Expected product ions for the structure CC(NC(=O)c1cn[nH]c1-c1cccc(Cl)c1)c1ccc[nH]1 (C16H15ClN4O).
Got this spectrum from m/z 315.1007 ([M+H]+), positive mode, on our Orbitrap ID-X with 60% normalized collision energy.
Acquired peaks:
|| m/z || abundance || ion ||
|| 94.0651 || 100 || C6H8N+ ||
|| 205.0166 || 23 || C10H6ClN2O+ ||
|| 178.0056 || 10 ||  ||
|| 67.0542 || 6 ||  ||
|| 150.0106 || 4 ||  ||
|| 95.0491 || 3 ||  ||
|| 93.0573 || 3 || C6H7N+ ||
|| 96.0443 || 2 ||  ||
